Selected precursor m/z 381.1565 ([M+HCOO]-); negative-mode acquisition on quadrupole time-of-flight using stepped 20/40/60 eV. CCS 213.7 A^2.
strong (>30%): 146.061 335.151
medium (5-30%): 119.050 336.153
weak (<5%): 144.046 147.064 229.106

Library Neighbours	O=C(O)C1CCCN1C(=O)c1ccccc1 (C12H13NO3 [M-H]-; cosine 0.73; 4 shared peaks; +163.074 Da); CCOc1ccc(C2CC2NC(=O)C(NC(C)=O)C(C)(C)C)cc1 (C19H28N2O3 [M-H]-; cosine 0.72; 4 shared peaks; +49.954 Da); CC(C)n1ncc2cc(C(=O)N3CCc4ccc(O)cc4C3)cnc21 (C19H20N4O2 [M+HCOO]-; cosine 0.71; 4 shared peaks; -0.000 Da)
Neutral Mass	336.1586
Candidate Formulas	C19H20N4O2 (-1.0 ppm), C11H22ClFN8O (-1.8 ppm), C12H20N10S (-3.0 ppm), C17H25N2O3P (-5.9 ppm), C9H21FN10OS (-6.4 ppm); 42 CHNOPSFCl formulas within 10 ppm
Formula	C19H20N4O2
Fragments	335.151 C19H19N4O2-; 146.061 C9H8NO-; 119.050 C8H7O-
Neutral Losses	CH2O2 (formic acid from the adduct) to 335.151
Name	3-[(1-benzofuran-2-yl)methyl]-1-[1-(pyridin-2-yl)pyrrolidin-3-yl]urea
Smiles	N(Cc1cc2ccccc2o1)C(=O)NC1CCN(c2ccccn2)C1
